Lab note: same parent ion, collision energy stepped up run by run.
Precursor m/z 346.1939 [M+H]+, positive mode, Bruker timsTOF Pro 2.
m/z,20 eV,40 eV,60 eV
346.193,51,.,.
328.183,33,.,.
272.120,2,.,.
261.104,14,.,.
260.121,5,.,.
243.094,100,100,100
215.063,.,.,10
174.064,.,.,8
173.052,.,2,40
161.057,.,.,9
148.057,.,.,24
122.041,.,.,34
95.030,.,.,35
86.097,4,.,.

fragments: 328.183 C19H23FN3O+, 243.094 C14H12FN2O+, 173.052 C10H6FN2+, 95.030 C6H4F+
formula: C19H24FN3O2
smiles: CCCC(O)CNC(=O)c1nn(-c2ccc(F)cc2)c2c1CCCC2
